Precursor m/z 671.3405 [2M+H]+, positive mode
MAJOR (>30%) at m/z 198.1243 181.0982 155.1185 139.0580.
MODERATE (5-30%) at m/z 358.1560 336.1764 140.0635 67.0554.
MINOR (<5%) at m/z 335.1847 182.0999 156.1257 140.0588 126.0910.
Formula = C17H25N3O2S
Smiles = CCC(NC(=O)N1CCCC2C(=O)N(C)CC21)c1csc(C)c1
Instrument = Bruker timsTOF Pro 2
Collision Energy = 40 eV
Ccs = 248.6
